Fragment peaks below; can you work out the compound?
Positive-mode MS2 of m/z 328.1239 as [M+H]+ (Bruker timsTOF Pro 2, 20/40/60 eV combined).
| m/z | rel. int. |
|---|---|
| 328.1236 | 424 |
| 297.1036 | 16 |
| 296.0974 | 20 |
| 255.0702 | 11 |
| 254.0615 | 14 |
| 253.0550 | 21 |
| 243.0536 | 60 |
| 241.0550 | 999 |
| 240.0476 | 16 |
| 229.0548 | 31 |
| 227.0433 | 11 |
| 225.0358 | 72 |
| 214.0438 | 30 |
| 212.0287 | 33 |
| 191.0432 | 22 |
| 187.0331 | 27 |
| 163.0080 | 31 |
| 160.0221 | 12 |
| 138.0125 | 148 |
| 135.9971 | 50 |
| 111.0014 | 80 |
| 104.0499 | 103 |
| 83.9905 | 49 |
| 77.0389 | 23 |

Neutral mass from [M+H]+: 328.1239 - 1.0073 = 327.1166 Da.
Mass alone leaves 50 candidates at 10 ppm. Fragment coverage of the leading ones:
C10H16F3N5O4 +3.6 ppm, 82%
C16H17N5OS +3.8 ppm, 93%
C15H19ClFN3O2 +5.0 ppm, 85%
C13H15F2N5O3 +7.1 ppm, 86%
Going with C16H17N5OS here - most fragments fit it, +3.8 ppm off, RDBE 11.
Formulas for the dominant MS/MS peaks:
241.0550 C12H9N4S+, loss of C4H9NO
229.0548 C11H9N4S+, loss of C5H9NO
214.0438 C11H8N3S+, loss of C5H10N2O
212.0287 C11H6N3S+, loss of C5H12N2O
163.0080 C6H3N4S+, loss of C10H15NO
138.0125 C5H4N3S+, loss of C11H14N2O
135.9971 C5H2N3S+, loss of C11H16N2O
Structure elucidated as CON(C)C1CN(c2ncnc3c(-c4ccccc4)nsc23)C1; its formula is C16H17N5OS.
